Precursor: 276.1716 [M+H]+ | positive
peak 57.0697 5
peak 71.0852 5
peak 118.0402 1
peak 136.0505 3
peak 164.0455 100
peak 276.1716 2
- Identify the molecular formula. C15H21N3O2
- Which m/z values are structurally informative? 57.0697 = butyl cation
- Structure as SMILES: CCCCC(CC)COC(=O)c1ncnc2[nH]ccc12
- Instrument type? Orbitrap ID-X
- CE: NCE 20
